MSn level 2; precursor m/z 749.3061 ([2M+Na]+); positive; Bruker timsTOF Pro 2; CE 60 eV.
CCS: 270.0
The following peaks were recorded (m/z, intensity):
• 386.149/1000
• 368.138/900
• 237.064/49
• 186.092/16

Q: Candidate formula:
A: C21H21N3O3
Q: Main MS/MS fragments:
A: 368.138 C21H19N3NaO2+; 237.064 C12H10N2NaO2+
Q: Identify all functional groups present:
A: amide, phenol, benzene ring
Q: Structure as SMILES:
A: O=C(CCCc1nnc(-c2ccccc2)o1)N1CCCc2cccc(O)c21
